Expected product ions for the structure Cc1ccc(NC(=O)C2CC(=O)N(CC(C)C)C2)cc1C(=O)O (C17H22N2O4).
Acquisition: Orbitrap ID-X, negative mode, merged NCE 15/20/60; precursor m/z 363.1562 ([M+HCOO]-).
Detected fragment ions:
m/z:317.1502 int:999
m/z:98.0243 int:168
m/z:106.0657 int:125
m/z:273.1598 int:121
m/z:183.1129 int:86
m/z:160.0759 int:64
m/z:188.0708 int:61
m/z:41.9981 int:47
